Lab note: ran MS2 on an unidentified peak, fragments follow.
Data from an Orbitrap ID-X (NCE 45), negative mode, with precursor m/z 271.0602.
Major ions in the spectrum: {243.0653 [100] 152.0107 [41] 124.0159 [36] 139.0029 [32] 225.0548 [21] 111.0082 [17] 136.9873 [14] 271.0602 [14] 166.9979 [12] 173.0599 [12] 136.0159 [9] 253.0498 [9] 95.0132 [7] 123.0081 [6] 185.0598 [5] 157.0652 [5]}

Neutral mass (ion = [M-H]-): 271.0602 + 1.0073 = 272.0675 Da.
Exam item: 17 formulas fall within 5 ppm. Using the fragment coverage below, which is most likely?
C13H14F2O2S -2.9 ppm, 97%
C15H12O5 -3.7 ppm, 100%
C7H14ClFN4O4 -4.7 ppm, 77%
Top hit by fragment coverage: C15H12O5 [-3.7 ppm, RDBE 10]
Reading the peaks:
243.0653 C14H11O4-, loss of carbon monoxide (CO)
225.0548 C14H9O3-, loss of CH2O2
152.0107 C7H4O4-, loss of C8H7O
139.0029 C6H3O4-, loss of C9H8O
124.0159 C6H4O3-, loss of C9H7O2
Substructures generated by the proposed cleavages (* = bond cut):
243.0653 *CC(Oc1cc(O)c(O)c(O)c1*)c1ccccc1
152.0107 *C(=O)c1c(*)cc(O)c(O)c1O
139.0029 *Oc1cc(O)c(O)c(O)c1*
124.0159 *c1cc(O)c(O)c(O)c1*
Solution: (2S)-dihydrobaicalein (C15H12O5), SMILES O=C1CC(c2ccccc2)Oc2cc(O)c(O)c(O)c21.
State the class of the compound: Phenylpropanoids and polyketides / Flavonoids
